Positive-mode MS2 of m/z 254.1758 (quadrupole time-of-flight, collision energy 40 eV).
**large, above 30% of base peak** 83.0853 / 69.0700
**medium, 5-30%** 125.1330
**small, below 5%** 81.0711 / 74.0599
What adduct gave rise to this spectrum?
[M+H]+
Determine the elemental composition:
C14H23NO3
Structural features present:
lactone, amide
Proposed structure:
C1C(C)CC(C(=O)NC2CCOC2=O)CC1(C)C
